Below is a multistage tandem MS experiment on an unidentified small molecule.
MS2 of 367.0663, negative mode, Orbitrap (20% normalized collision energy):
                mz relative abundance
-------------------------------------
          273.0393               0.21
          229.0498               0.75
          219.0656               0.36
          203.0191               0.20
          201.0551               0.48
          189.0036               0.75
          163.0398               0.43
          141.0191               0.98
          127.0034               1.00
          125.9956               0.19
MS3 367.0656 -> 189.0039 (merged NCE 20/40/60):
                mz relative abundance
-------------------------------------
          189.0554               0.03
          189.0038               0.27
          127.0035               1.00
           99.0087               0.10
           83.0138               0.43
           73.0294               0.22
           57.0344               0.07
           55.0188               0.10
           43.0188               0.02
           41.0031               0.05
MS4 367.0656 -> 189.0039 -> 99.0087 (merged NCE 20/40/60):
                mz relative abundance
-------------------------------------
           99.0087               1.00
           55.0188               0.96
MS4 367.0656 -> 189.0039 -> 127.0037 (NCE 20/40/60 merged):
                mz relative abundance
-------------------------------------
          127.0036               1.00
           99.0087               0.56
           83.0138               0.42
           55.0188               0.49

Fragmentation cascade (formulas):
C16H15O10- -(C10H10O3)-> C6H5O7- -(C2H2O4)-> C4H3O3-
C16H15O10- -(C10H10O3)-> C6H5O7- -(CH2O3)-> C5H3O4-
Adduct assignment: [M-H]-
What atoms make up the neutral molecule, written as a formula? C16H16O10
Which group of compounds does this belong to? Cinnamic acids and derivatives / Hydroxycinnamic acids and derivatives
Can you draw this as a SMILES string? COC(=O)C(O)(CC(=O)O)C(OC(=O)C=Cc1ccc(O)cc1)C(=O)O
